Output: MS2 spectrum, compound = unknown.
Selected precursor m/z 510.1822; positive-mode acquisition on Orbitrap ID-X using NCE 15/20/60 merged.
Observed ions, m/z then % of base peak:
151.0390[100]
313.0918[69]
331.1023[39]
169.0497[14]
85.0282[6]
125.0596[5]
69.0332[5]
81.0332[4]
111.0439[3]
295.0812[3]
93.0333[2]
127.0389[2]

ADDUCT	[M+NH4]+
FORMULA	C20H28O14
GROUPS	ester, phenol, alcohol, methoxy, glycoside, benzene ring
SMILES	COc1cc(C(=O)OCC2OC(OC3(CO)OC(CO)C(O)C3O)C(O)C(O)C2O)ccc1O
NAME	6-O-Vanilloylsucrose
